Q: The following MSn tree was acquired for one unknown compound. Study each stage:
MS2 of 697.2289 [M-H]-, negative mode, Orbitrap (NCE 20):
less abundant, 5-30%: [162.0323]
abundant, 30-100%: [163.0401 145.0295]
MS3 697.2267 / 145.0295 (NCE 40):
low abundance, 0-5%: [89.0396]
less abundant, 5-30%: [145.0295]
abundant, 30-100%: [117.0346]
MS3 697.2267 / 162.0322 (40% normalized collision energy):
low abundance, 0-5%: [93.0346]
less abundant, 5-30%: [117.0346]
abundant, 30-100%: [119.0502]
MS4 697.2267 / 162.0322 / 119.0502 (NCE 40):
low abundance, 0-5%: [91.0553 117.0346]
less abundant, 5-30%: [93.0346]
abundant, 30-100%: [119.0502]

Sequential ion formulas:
C39H37O12-, minus C30H32O10 gives C9H5O2-
C39H37O12-, minus C30H31O9 gives C9H6O3-
Molecular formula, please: C39H38O12. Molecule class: Lignans, neolignans and related compounds. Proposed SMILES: c1c(C(O)C(COC(=O)C=Cc2ccc(O)cc2)Oc2c(OC)cc(C=CCOC(=O)C=Cc3ccc(O)cc3)cc2OC)ccc(O)c1OC. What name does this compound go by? Dadahol A. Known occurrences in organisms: Artocarpus lacucha, Artocarpus dadah.
